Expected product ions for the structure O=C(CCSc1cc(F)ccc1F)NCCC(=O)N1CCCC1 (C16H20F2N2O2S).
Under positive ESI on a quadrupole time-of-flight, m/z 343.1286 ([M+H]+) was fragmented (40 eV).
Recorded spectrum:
126.0920, int 999
173.0240, int 788
72.0809, int 339
98.0604, int 172
143.1184, int 149
144.9924, int 90
201.0197, int 87
159.0081, int 72
72.0444, int 59
114.0917, int 50
175.0193, int 42
171.0086, int 38
230.0452, int 37
Ion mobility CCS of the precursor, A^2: 178.1
